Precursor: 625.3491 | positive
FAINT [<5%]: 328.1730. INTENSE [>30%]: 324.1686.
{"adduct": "[2M+Na]+", "neutral_mass": "301.1790", "formula": "C17H23N3O2", "fragments": "324.1686 C17H23N3NaO2+", "instrument": "Bruker timsTOF Pro 2", "collision_energy": "20 eV", "ccs": "242.5"}
